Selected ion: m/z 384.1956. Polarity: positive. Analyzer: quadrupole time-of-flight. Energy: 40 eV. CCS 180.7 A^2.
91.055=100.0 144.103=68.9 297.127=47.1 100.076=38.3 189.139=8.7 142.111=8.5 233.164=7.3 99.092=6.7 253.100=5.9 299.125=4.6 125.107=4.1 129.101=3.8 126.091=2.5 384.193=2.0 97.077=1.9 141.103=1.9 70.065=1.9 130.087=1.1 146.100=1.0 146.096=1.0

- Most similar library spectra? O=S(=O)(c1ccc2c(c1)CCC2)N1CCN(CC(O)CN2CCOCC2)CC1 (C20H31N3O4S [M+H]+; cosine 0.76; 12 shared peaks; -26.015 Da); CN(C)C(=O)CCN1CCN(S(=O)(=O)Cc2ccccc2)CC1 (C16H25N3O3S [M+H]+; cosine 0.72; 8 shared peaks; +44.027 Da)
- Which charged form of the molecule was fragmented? [M+H]+
- Anyone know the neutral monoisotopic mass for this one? 383.1879
- What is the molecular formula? C18H29N3O4S
- Interpreted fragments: 297.127 C14H21N2O3S+; 253.100 C12H17N2O2S+; 144.103 C7H14NO2+; 142.111 C7H14N2O+; 125.107 C7H13N2+; 100.076 C5H10NO+; 99.092 C5H11N2+; 91.055 C7H7+
- What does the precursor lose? C4H9NO (morpholine) to 297.127
- Peaks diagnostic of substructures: 100.076 = methylene-morpholinium; 91.055 = benzyl/tropylium
- Inferred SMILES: O=S(=O)(Cc1ccccc1)N1CCN(CC(O)CN2CCOCC2)CC1
